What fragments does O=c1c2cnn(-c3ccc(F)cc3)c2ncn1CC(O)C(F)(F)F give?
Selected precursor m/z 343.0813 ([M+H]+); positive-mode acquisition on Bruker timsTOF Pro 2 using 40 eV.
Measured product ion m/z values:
```
- 149.0517: 83
- 161.0515: 70
- 176.0628: 193
- 187.0319: 91
- 188.0630: 44
- 204.0580: 999
- 231.0686: 214 [C8H9F2N4O2+]
- 343.0818: 259 [C14H11F4N4O2+]
```
Collision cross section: 172.0
